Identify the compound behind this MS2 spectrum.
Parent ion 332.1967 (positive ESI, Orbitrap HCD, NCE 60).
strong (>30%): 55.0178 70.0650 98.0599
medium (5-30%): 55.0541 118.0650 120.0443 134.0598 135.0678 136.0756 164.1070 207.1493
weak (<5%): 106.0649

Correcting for [M+H]+, the parent compound comes out at 332.1967 - 1.0073 = 331.1894 Da.
Candidates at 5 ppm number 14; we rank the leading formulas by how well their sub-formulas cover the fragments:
C18H25N3O3 -0.5 ppm, 100%
C12H26N7O2P +2.6 ppm, 100%
C11H22FN9O2 +4.1 ppm, 100%
C11H25N9OS -2.6 ppm, 96%
C13H26ClN7O +2.1 ppm, 91%
Equal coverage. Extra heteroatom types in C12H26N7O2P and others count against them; C18H25N3O3 stands (-0.5 ppm, RDBE 8).
Annotated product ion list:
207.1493 C12H19N2O+, loss of C6H7NO2
164.1070 C10H14NO+, loss of C8H12N2O2
136.0756 C8H10NO+, loss of C10H16N2O2
118.0650 C8H8N+, loss of C10H18N2O3
98.0599 C5H8NO+, loss of C13H18N2O2
70.0650 C4H8N+, loss of C14H18N2O3
55.0178 C3H3O+, loss of C15H23N3O2
Final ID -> CCOc1ccccc1N1CCN(C(=O)C2CCCC(=O)N2)CC1 | C18H25N3O3
